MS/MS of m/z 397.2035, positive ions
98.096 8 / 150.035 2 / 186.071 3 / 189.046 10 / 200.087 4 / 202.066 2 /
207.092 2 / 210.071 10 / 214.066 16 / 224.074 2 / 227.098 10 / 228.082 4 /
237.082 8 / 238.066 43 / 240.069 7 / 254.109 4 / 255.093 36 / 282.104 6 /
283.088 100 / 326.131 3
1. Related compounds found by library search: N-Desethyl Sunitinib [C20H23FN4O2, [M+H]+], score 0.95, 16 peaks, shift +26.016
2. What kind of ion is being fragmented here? [M+H]+
3. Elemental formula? C22H25FN4O2
4. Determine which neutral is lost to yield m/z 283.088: C6H14N2
5. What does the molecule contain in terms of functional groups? amide, lactam, tertiary amine, benzene ring, pyrrolidine, aryl fluoride
6. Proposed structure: C1CCCN1CCNC(=O)c1c(C)[nH]c(C=C2C(=O)Nc3ccc(F)cc32)c1C
7. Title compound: Toceranib
8. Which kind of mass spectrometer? Orbitrap ID-X
9. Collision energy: 60% (normalized)
